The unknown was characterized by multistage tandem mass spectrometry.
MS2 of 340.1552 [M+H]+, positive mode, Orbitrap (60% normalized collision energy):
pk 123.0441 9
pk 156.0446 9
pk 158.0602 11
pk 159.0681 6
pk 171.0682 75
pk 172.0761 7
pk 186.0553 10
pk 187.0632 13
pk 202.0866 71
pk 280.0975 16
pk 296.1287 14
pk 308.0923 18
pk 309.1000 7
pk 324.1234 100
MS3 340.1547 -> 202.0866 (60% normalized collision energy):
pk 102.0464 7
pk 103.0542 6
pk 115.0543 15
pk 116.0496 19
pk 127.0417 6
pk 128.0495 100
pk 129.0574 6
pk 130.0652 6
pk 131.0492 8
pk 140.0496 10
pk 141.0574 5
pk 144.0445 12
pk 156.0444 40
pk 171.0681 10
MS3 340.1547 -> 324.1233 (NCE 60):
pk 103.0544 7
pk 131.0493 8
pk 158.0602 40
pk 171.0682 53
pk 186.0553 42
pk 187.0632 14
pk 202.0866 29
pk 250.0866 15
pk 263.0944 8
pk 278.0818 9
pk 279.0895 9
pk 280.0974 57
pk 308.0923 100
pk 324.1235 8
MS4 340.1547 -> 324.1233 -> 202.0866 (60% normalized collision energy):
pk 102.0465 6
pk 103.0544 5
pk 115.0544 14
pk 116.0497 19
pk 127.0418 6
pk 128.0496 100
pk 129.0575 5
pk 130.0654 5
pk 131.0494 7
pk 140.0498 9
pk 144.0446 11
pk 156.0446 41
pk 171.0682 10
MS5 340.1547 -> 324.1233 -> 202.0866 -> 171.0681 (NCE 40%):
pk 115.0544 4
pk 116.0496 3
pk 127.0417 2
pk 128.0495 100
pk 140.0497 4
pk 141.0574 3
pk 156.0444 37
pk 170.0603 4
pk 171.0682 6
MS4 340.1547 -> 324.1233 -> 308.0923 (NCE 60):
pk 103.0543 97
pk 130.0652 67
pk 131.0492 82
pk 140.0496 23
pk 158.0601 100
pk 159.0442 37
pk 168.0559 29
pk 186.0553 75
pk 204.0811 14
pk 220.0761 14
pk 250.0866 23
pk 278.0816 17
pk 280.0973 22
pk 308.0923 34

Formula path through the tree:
C20H22NO4+ -(C8H10O2)-> C12H12NO2+
C20H22NO4+ -(CH4)-> C19H18NO4+ -(C7H6O2)-> C12H12NO2+ -(CH3O)-> C11H9NO+
C20H22NO4+ -(CH4)-> C19H18NO4+ -(CH4)-> C18H14NO4+
- Formula: C20H21NO4
- Chemical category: Benzylisoquinolines
- Translate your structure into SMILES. COc1ccc(Cc2nccc3cc(OC)c(OC)cc23)cc1OC
- Compound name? papaverine
- Producer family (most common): Papaveraceae
